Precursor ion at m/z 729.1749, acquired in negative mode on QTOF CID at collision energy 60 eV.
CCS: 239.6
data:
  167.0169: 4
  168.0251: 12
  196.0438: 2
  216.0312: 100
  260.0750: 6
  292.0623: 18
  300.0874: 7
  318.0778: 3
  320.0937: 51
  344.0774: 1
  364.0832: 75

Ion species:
[2M-H]-
Anyone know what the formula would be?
C15H18F3NO4S
Note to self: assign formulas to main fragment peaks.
320.0937 C14H17F3NO2S-, 300.0874 C14H16F2NO2S-, 292.0623 C12H13F3NO2S-, 260.0750 C14H14NO2S-, 216.0312 C6H9F3NO2S-, 167.0169 C8H7O2S-
Which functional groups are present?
carboxylic acid; sulfonamide; benzene ring; piperidine; trifluoromethyl
Output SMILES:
O=C(O)CCc1ccc(S(=O)(=O)N2CCCC(C(F)(F)F)C2)cc1
What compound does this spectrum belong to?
3-(4-{[3-(trifluoromethyl)piperidin-1-yl]sulfonyl}phenyl)propanoic acid
